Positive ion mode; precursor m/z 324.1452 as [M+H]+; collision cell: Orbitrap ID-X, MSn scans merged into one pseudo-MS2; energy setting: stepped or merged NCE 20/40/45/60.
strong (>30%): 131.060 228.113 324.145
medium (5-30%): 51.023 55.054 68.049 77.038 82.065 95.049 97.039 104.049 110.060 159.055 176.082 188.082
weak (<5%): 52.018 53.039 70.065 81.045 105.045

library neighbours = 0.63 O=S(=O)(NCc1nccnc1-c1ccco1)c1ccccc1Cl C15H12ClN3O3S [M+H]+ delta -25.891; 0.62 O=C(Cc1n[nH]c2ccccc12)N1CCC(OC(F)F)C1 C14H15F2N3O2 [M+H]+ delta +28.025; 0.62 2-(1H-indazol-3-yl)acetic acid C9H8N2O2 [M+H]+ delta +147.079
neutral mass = 323.1382
formula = C17H17N5O2
smiles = O=C(Cn1cnc2ccccc21)N1CCC(Oc2cnccn2)C1
